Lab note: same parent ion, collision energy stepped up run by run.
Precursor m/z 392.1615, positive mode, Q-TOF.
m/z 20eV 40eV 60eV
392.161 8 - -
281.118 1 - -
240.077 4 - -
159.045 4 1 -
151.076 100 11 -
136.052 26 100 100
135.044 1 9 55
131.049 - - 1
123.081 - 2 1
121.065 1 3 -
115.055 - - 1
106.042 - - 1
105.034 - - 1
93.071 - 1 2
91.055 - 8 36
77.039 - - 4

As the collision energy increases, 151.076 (C9H11O2+) gives way to 136.052 (C6H6N3O+) as the dominant ion.
How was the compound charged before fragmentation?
[M+H]+
For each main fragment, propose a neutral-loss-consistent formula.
151.076 C9H11O2+, 136.052 C6H6N3O+, 135.044 C8H7O2+, 91.055 C7H7+
Chemical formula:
C22H21N3O4
Identify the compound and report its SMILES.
COc1cccc(Cn2nccc2NC(=O)C2=Cc3ccccc3OC2)c1OC
Assigned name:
N-{1-[(2,3-dimethoxyphenyl)methyl]-1H-pyrazol-5-yl}-2H-chromene-3-carboxamide
